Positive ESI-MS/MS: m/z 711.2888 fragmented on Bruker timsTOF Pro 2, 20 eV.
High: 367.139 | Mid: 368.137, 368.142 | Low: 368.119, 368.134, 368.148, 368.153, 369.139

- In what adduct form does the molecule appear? [2M+Na]+
- Suggest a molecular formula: C17H20N4O4
- Ion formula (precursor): C34H40N8NaO8+
- RDBE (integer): 10
